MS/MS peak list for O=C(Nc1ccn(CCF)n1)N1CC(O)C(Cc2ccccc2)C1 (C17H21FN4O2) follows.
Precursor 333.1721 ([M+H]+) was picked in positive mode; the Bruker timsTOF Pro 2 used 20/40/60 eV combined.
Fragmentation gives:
68.051 14 C4H6N+
91.055 40 C7H7+
110.036 7
115.055 8
117.071 8
127.055 4 C10H7+
128.063 23 C5H7FN3+
131.086 4
136.051 7
143.086 26 C11H11+
156.058 35 C6H7FN3O+
160.113 37
178.124 68
333.173 100 C17H22FN4O2+
